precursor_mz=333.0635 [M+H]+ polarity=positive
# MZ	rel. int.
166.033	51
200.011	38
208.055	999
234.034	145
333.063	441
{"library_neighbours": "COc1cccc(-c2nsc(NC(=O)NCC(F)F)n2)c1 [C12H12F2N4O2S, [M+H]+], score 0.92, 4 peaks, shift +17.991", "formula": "C12H11F3N4O2S", "smiles": "c1(OC)cccc(-c2nsc(NC(=O)NCC(F)(F)F)n2)c1", "instrument": "Bruker timsTOF Pro 2", "collision_energy": "20 eV", "ccs": "174.2"}
